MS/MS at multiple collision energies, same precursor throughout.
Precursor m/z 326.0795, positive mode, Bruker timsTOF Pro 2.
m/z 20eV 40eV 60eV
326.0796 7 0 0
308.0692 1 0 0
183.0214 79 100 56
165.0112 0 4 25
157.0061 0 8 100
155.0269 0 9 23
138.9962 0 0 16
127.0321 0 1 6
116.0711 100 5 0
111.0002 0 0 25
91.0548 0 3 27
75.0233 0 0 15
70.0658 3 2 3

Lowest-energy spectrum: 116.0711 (C5H10NO2+) on top. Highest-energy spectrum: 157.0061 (C7H6ClO2+) on top.
Question: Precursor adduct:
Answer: [M+H]+
Question: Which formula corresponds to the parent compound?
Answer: C15H16ClNO5
Question: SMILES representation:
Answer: O=C(O)CN(C(=O)Cc1cc(Cl)c2c(c1)OCCO2)C1CC1
